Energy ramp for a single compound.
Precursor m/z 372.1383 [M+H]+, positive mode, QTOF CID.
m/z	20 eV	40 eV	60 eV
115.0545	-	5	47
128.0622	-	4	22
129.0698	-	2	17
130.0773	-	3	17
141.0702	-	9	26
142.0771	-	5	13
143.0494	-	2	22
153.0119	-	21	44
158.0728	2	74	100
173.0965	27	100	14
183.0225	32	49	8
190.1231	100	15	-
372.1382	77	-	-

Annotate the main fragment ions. 190.1231 C12H16NO+, 183.0225 C7H7N2O2S+, 173.0965 C12H13O+, 153.0119 C6H5N2OS+, 143.0494 C10H7O+, 142.0771 C11H10+, 141.0702 C11H9+, 130.0773 C10H10+. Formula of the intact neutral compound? C19H21N3O3S. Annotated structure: COc1ccc2c(c1)C1(CC1)CN(C(=O)Nc1nc3c(s1)COCC3)C2.
